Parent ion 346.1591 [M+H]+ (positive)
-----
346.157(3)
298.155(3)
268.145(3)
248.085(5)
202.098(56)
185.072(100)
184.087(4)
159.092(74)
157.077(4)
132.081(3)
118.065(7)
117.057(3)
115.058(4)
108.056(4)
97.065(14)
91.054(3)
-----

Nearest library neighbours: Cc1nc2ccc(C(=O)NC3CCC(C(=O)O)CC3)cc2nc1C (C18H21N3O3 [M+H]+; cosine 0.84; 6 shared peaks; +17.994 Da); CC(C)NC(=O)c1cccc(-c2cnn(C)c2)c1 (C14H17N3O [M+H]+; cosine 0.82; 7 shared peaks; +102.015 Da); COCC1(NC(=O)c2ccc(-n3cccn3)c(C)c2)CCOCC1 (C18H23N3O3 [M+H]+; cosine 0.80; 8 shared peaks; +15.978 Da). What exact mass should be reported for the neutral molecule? 345.1511. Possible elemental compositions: C18H20F5N (+0.7 ppm), C18H23N3O2S (+2.1 ppm), C13H21F2N7S (-8.4 ppm); 59 CHNOPSFCl formulas within 10 ppm. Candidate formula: C18H23N3O2S. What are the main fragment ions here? 248.085 C12H14N3OS+, 202.098 C11H12N3O+, 185.072 C11H9N2O+, 184.087 C11H10N3+, 159.092 C10H11N2+, 157.077 C10H9N2+, 115.058 C6H11S+, 97.065 C6H9O+. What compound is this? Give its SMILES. CSC1(CNC(=O)c2cc(C)n(-c3ccccc3)n2)CCOCC1. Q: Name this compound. 5-methyl-N-{[4-(methylsulfanyl)oxan-4-yl]methyl}-1-phenyl-1H-pyrazole-3-carboxamide. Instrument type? Bruker timsTOF Pro 2. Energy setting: 40 eV. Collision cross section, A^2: 186.9.
